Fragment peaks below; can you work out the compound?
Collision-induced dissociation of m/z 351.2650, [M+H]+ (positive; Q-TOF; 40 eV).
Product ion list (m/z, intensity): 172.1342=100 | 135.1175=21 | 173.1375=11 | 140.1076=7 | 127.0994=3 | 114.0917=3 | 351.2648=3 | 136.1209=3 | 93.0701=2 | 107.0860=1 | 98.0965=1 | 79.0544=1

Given [M+H]+, one obtains M = 351.2650 - 1.0073 = 350.2577 Da.
Accurate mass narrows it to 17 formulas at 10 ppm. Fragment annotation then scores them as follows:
C20H34N2O3 +2.2 ppm, 91%
C14H35N6O2P +5.2 ppm, 76%
C13H31FN8O2 +6.6 ppm, 76%
C17H38N2O3S -7.4 ppm, 77%
Fragment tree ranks C20H34N2O3 first (+2.2 ppm, RDBE 5).
Annotated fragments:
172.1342 C9H18NO2+, loss of C11H17NO
140.1076 C8H14NO+, loss of C12H21NO2
135.1175 C10H15+, loss of C10H20N2O3
127.0994 C7H13NO+, loss of C13H22NO2
114.0917 C6H12NO+, loss of C14H23NO2
Product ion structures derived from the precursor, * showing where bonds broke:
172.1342 *C(C)N1CC(C)OC(COC)C1
140.1076 *CC1CN(C(*)C)CC(C)O1
135.1175 *C12CC3CC(CC(C3)C1)C2
127.0994 *C1CN(C(*)C)CC(C)O1
Match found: C20H34N2O3 / COCC1CN(C(C)C(=O)NC23CC4CC(CC(C4)C2)C3)CC(C)O1
